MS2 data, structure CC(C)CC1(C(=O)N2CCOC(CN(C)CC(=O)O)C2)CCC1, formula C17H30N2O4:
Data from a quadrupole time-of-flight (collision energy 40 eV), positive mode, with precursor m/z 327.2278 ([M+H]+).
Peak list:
{"data": [[69.071, 100], [74.061, 3], [83.086, 3], [100.076, 4], [102.056, 4], [111.118, 23], [128.071, 6], [189.125, 9]]}
Ion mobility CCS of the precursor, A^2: 176.3
